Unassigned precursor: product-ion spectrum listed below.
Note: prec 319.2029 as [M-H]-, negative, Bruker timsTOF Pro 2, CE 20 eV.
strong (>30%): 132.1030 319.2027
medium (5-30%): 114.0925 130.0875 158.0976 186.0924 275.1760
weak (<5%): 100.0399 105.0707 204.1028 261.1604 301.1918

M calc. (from [M-H]-): 319.2029 + 1.0073 = 320.2102 Da
For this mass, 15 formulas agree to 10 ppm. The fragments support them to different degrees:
C18H28N2O3 +0.6 ppm, 100%
C12H29N6O2P +3.8 ppm, 88%
C11H25FN8O2 +5.4 ppm, 94%
Of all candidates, C18H28N2O3 explains the product ions best (+0.6 ppm, RDBE 6).
Main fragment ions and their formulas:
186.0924 C12H12NO-, loss of C6H15NO2
158.0976 C11H12N-, loss of C7H15NO3
132.1030 C6H14NO2-, loss of C12H13NO
130.0875 C6H12NO2-, loss of C12H15NO
114.0925 C6H12NO-, loss of C12H15NO2
Interpreted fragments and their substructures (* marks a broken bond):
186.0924 *C(=O)NC1CCCc2ccc(C)cc21
158.0976 *NC1CCCc2ccc(C)cc21
132.1030 *N(CC(C)O)C(C)CO
130.0875 *N(CC(C)O)C(C)CO
Identified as Cc1ccc2c(c1)C(NC(=O)N(CC(C)O)C(C)CO)CCC2 (molecular formula C18H28N2O3).
